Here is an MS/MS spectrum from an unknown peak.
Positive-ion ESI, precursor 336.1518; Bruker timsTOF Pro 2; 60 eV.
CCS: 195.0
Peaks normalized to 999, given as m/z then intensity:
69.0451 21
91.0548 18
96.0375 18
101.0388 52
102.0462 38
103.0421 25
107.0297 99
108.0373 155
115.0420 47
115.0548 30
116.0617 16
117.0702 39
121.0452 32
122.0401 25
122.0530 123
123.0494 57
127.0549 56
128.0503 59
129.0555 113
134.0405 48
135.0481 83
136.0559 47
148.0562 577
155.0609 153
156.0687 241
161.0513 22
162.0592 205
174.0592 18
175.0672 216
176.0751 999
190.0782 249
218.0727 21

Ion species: [M+H]+
Neutral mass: 335.1434
Formula, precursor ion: C20H19FN3O+
Base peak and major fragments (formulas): 190.0782 C10H9FN3+, 176.0751 C10H9FN2+, 175.0672 C10H8FN2+, 156.0687 C10H8N2+, 148.0562 C9H7FN+
What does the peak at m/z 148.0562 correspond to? C9H7FN+
What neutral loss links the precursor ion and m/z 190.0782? C10H10O
What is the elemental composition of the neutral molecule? C20H18FN3O
Double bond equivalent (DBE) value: 13
Which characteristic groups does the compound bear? amide, benzene ring, imidazole, aryl fluoride
SMILES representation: O=C(NCc1ccc(-n2ccnc2)c(F)c1)C1CC1c1ccccc1
